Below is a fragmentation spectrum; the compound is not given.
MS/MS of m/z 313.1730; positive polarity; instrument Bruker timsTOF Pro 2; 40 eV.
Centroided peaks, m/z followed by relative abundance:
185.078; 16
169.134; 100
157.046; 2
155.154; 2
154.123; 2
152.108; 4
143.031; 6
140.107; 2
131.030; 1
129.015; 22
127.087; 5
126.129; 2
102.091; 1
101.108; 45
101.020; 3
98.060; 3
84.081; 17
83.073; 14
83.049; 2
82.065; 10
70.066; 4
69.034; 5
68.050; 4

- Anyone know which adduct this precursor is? [M+H]+
- What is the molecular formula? C16H22F2N2O2
- Compound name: 1-[3-(aminomethyl)pyrrolidin-1-yl]-2-(2,4-difluorophenoxy)-3-methylbutan-1-one
- Give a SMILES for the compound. CC(C)C(Oc1ccc(F)cc1F)C(=O)N1CCC(CN)C1
